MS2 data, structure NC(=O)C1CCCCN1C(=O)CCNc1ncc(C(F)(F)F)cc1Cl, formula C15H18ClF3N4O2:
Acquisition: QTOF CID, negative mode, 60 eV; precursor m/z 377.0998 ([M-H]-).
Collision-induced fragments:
mz	Intensity
111.9996	274
139.0157	120
151.0874	343
159.0177	476
174.9882	473
194.9924	1000
CCS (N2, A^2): 191.0
